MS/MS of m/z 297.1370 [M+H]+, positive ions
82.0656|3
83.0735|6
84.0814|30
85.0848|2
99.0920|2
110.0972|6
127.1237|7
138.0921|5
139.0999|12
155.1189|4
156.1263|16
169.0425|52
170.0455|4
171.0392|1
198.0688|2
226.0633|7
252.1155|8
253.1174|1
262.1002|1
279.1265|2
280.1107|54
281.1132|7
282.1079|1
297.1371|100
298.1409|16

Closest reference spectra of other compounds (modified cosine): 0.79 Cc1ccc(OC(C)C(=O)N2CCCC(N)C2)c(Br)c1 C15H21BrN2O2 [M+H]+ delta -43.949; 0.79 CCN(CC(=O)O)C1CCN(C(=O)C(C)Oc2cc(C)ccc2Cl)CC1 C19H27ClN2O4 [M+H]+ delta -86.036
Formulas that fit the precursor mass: C11H22FN2O4P (-1.3 ppm), C15H21ClN2O2 (+1.9 ppm), C13H17F5N2 (-5.0 ppm), C21H16N2 (-5.5 ppm); 29 CHNOPSFCl formulas within 10 ppm
Which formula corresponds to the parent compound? C15H21ClN2O2
Annotate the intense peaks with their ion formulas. 280.1107 C15H19ClNO2+; 169.0425 C9H10ClO+; 84.0814 C5H10N+
Neutral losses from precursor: H3N (ammonia) to 280.1107
Do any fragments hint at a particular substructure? 84.0814 = tetrahydropyridinium (piperidine type)
Please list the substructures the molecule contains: amide, primary amine, benzene ring, piperidine, aryl chloride
Best-matching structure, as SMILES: Cc1ccc(Cl)c(OC(C)C(=O)N2CCC(N)CC2)c1
Which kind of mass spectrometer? Bruker timsTOF Pro 2
Collision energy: 20 eV
Collision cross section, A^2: 167.8
